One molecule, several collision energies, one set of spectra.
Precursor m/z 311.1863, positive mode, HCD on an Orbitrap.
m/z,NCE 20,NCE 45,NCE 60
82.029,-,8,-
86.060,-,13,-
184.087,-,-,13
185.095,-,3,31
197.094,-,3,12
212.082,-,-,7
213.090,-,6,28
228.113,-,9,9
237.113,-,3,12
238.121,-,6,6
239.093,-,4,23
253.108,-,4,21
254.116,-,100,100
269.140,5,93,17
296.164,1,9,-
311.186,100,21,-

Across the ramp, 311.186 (C18H23N4O+) is the base peak at the low end and 254.116 (C14H14N4O+) at the high end.
Anyone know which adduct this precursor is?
[M+H]+
Write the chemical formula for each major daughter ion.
269.140 C15H17N4O+; 254.116 C14H14N4O+; 253.108 C14H13N4O+; 237.113 C14H13N4+; 185.095 C11H11N3+; 184.087 C11H10N3+
Molecular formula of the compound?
C18H22N4O
Tentative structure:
COc1ccccc1-c1c(C)nn2c(NC(C)C)cc(C)nc12
